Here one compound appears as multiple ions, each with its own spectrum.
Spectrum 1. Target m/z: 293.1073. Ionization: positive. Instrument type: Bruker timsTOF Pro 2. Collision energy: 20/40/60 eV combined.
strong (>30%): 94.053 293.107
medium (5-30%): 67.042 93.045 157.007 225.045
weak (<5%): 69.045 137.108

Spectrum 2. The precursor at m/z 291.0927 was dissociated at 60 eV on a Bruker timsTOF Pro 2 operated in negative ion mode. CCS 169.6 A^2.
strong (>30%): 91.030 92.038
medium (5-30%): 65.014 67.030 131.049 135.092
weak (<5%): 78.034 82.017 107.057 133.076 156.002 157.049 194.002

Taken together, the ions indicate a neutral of 292.1000 from 293.1073 as [M+H]+; 292.1000 from 291.0927 as [M-H]-.
Question: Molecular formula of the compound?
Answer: C13H16N4O2S
Question: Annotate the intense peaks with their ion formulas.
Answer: from the [M-H]- precursor, 135.092 C8H11N2-, 92.038 C5H4N2-, 91.030 C5H3N2-, 67.030 C3H3N2-, 65.014 C3HN2-
Question: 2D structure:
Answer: O=S(=O)(Nc1cccnc1)c1cnn(C2CCCC2)c1
Question: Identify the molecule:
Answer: 1-cyclopentyl-N-(pyridin-3-yl)-1H-pyrazole-4-sulfonamide
